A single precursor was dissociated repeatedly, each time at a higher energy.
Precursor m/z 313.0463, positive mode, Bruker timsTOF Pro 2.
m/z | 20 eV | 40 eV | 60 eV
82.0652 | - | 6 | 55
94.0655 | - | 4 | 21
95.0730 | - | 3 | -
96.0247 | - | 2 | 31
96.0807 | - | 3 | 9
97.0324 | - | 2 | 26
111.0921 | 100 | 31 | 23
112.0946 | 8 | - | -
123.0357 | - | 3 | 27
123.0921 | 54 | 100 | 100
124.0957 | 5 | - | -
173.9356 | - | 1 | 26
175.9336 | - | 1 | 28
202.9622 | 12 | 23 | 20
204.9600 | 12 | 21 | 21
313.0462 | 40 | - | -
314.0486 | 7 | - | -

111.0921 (C6H11N2+) rules the low-energy spectrum, and 123.0921 (C7H11N2+) rules the high-energy one.
ADDUCT	[M+H]+
FRAGMENTS	202.9622 C6H5BrFN2+, 173.9356 C5H2BrFN+, 123.0921 C7H11N2+, 123.0357 C6H4FN2+, 111.0921 C6H11N2+, 97.0324 C5H4FN+, 96.0247 C5H3FN+, 94.0655 C6H8N+
FORMULA	C12H14BrFN4
SMILES	Cc1nn(C)c(C)c1CNc1ncc(F)cc1Br
